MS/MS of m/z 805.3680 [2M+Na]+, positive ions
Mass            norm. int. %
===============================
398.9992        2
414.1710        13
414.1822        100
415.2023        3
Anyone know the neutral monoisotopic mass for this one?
391.1896
What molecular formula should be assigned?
C23H25N3O3
Rings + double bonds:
13
Instrument:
Bruker timsTOF Pro 2
CE:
60 eV
CCS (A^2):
282.2
